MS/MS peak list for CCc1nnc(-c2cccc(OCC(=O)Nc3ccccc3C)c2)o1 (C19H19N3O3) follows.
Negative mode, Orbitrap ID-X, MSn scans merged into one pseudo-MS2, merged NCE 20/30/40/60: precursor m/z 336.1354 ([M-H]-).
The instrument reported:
(90.0350,6),(107.0502,7),(118.0299,100),(189.0666,48),(205.0770,9),(207.0927,39),(278.1295,34),(336.1346,7)
